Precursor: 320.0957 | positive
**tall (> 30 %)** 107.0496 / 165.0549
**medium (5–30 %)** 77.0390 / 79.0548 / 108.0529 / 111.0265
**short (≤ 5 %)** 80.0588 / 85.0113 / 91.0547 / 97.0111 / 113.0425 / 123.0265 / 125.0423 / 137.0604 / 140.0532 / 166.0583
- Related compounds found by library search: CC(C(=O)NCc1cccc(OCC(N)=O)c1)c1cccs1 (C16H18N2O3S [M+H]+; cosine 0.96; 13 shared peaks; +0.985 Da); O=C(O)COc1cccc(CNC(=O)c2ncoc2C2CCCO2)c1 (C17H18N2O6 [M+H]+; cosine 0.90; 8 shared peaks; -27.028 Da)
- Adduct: [M+H]+
- What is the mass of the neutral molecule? 319.0878
- Formula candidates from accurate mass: C14H11F2N5O2 (+1.1 ppm), C16H17NO4S (+1.9 ppm), C11H15ClF5N3 (+3.0 ppm), C13H19Cl2N3O2 (+9.4 ppm); 58 CHNOPSFCl formulas within 10 ppm
- what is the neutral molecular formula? C16H17NO4S
- Top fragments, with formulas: 165.0549 C9H9O3+, 113.0425 C6H9S+, 111.0265 C6H7S+, 107.0496 C7H7O+, 91.0547 C7H7+, 85.0113 C4H5S+, 79.0548 C6H7+, 77.0390 C6H5+
- Substructures: carboxylic acid, amide, benzene ring, thiophene
- Suggested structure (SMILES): C(C)(C(=O)NCc1cccc(OCC(=O)O)c1)c1cccs1
- Which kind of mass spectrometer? Bruker timsTOF Pro 2
- Collision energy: 40 eV
- Collision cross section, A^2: 173.8
